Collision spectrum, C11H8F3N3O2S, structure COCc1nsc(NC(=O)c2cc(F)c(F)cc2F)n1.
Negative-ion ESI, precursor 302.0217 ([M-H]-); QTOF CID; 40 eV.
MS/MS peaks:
data = [(111.006, 34, "C6HF2-"), (131.011, 77, "C6H2F3-"), (136.000, 5), (151.011, 12), (156.007, 31, "C7HF3N-"), (179.006, 3), (199.012, 100), (211.986, 3)]
